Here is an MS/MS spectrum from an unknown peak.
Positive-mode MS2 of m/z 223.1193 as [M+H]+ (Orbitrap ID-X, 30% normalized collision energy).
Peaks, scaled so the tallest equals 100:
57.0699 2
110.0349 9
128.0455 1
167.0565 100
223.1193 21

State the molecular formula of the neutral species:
C10H14N4O2
SMILES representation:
CC(C)Cn1c(=O)n(C)c(=O)c2[nH]cnc21
Q: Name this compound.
3-Isobutyl-1-methylxanthine
